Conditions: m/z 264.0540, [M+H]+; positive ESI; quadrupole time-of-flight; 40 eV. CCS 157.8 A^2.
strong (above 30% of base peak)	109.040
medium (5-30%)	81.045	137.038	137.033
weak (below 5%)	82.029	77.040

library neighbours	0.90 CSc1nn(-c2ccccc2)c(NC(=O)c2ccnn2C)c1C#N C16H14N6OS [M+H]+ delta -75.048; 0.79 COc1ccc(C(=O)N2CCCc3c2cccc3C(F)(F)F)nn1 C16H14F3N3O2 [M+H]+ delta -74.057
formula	C12H10ClN3O2
fragments	137.033 C6H5N2O2+, 109.040 C5H5N2O+, 81.045 C4H5N2+
smiles	O=C(Cn1ncccc1=O)Nc1cccc(Cl)c1
